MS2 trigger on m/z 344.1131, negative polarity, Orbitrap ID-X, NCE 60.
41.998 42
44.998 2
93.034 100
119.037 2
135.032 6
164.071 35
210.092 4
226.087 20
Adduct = [M+HCOO]-
Formula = C17H17NO4
Smiles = CCOc1ccc(C(=O)NCc2cccc(C(=O)O)c2)cc1
